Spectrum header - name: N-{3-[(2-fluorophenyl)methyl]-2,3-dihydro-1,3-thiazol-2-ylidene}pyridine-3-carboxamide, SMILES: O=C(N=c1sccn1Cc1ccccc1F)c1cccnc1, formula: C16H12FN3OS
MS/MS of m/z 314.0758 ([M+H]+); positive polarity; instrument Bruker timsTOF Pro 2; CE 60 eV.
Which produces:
M/Z: 109.0449,79.0421,83.0294,172.0512,204.0231
Intensity: 999,558,130,44,31
label: C7H6F+,C5H5N+,-,-,C9H6N3OS+
